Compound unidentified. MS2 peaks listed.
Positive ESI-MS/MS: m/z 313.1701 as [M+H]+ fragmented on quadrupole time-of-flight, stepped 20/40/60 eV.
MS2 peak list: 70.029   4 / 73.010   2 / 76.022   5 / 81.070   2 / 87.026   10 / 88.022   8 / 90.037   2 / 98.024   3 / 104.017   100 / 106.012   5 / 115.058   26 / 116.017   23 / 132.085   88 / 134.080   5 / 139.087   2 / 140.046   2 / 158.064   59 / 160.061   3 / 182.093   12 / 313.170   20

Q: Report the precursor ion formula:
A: C14H25N4O2S+
Q: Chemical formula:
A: C14H24N4O2S
Q: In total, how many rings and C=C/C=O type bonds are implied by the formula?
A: 5
Q: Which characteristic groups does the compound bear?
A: urea; thioether
Q: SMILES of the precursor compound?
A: CC(C)c1noc(CCNC(=O)N2CCSCCC2C)n1
